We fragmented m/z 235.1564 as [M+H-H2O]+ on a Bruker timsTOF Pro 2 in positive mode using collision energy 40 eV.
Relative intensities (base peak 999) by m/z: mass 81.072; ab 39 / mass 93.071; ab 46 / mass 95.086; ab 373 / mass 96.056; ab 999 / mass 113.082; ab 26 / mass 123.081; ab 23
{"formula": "C12H20N4O2", "groups": "amide; alcohol", "smiles": "c1(C(C)NC(=O)CC2(O)CCCCC2)nc[nH]n1"}
